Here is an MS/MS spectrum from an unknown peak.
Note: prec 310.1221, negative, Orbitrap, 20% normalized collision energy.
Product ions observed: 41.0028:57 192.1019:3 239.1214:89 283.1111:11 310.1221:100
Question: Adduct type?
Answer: [M-H]-
Question: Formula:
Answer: C14H21N3O3S
Question: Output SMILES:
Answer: c1cnoc1C(=O)NCC1(N2CCOCC2)CCSCC1
